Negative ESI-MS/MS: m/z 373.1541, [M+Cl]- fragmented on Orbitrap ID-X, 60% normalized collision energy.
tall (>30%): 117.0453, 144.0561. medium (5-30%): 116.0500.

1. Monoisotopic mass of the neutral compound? 338.1855
2. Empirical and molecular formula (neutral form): C18H22N6O
3. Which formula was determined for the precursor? C18H22ClN6O-
4. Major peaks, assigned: 144.0561 C8H6N3-, 117.0453 C7H5N2-
5. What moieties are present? amide; benzene ring; pyrazole
6. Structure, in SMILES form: CC(C)c1cc(C(=O)NCCn2cc(-c3ccccc3)nn2)n(C)n1
